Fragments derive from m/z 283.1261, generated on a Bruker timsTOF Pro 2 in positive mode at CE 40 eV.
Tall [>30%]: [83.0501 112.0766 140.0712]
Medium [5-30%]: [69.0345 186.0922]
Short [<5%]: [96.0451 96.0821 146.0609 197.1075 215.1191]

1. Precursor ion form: [M+H]+
2. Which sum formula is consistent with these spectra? C14H16F2N2O2
3. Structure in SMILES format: CC1(C(=O)Nc2ccccc2C(F)F)CCNC(=O)C1
4. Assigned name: N-[2-(difluoromethyl)phenyl]-4-methyl-2-oxopiperidine-4-carboxamide
